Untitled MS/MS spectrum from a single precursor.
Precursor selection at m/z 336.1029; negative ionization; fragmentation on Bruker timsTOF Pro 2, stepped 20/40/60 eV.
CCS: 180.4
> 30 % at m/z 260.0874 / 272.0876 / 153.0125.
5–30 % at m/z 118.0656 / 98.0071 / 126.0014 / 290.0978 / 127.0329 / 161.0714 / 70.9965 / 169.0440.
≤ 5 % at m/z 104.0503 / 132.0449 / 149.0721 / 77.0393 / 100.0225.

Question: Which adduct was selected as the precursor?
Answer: [M+HCOO]-
Question: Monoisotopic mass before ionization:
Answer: 291.1041
Question: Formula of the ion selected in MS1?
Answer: C15H18N3O4S-
Question: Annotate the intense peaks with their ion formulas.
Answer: 272.0876 C14H14N3OS-, 260.0874 C13H14N3OS-, 153.0125 C6H5N2OS-, 118.0656 C8H8N-, 98.0071 C4H4NS-
Question: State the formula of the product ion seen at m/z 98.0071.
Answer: C4H4NS-
Question: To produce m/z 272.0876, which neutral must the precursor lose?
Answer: CH4O3
Question: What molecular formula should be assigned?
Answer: C14H17N3O2S
Question: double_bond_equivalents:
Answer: 8
Question: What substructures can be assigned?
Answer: alcohol; urea; benzene ring; thiazole
Question: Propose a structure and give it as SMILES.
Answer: Cc1ncsc1CNC(=O)NC(CO)c1ccccc1
